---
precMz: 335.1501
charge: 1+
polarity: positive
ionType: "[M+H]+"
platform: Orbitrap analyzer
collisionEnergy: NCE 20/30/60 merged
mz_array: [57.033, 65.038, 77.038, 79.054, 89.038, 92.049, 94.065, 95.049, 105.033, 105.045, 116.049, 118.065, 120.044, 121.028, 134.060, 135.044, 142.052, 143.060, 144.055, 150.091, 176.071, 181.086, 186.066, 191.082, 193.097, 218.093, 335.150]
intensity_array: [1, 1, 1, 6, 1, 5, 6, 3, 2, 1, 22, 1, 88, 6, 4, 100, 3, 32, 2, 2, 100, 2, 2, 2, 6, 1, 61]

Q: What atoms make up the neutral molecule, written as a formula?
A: C19H18N4O2
Q: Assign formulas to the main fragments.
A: 176.071 C10H10NO2+; 143.060 C9H7N2+; 120.044 C7H6NO+; 116.049 C8H6N+; 94.065 C6H8N+
Q: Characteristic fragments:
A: 105.033 = benzoyl
Q: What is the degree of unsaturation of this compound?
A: 13
Q: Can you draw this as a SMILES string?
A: CCC(=O)Nc1ccc(C(=O)NN=Cc2c[nH]c3ccccc23)cc1
